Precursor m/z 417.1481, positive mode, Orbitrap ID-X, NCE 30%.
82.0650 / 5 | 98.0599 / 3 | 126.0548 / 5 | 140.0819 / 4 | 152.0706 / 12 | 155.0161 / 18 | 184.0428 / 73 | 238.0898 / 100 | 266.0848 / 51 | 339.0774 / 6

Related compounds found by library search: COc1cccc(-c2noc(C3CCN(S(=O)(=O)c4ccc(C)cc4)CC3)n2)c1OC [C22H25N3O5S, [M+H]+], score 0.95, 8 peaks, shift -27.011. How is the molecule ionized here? [M+H]+. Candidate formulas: C21H24N2O5S (+0.6 ppm), C9H24F4N8O2S2 (+2.0 ppm), C13H28N4O7S2 (+2.1 ppm), C14H22ClFN10S (-3.4 ppm); 93 CHNOPSFCl formulas within 5 ppm. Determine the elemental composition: C21H24N2O5S. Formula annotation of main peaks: 266.0848 C13H16NO3S+, 238.0898 C12H16NO2S+, 184.0428 C8H10NO2S+, 155.0161 C7H7O2S+, 152.0706 C8H10NO2+, 98.0599 C5H8NO+, 82.0650 C5H8N+. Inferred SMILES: O=S(=O)(c1ccc(C)cc1)N1CCC(C(=O)Nc2ccc3c(c2)OCCO3)CC1.
